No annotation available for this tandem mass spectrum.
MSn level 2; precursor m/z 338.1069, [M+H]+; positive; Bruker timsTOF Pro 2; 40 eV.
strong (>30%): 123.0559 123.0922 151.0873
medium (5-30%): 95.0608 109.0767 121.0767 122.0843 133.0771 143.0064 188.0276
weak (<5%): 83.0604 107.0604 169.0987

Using [M+H]+, the arithmetic 338.1069 - 1.0073 gives 337.0996 Da for M.
Accurate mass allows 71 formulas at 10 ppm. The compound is C16H17ClFN3O2 (+0.9 ppm, 9 rings plus double bonds).
Fragments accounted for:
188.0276 C8H8ClFNO+, loss of C8H10N2O
143.0064 C7H5ClF+, loss of C9H13N3O2
123.0922 C7H11N2+, loss of C9H7ClFNO2
123.0559 C6H7N2O+, loss of C10H11ClFNO
122.0843 C7H10N2+, loss of C9H8ClFNO2
Give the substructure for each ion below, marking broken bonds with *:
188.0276 *NC(=O)Cc1cccc(Cl)c1F
143.0064 *Cc1cccc(Cl)c1F
The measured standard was 2-(3-chloro-2-fluorophenyl)-N-[3-(4-methyl-1H-imidazol-2-yl)oxolan-3-yl]acetamide (C16H17ClFN3O2), SMILES Cc1c[nH]c(C2(NC(=O)Cc3cccc(Cl)c3F)CCOC2)n1.
